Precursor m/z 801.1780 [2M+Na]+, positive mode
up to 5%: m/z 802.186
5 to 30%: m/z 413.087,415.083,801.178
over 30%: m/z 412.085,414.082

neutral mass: 389.0942
formula: C19H17ClFN3O3
precursor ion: C38H34Cl2F2N6NaO6+
instrument: Bruker timsTOF Pro 2
collision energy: 20 eV
ccs: 260.2
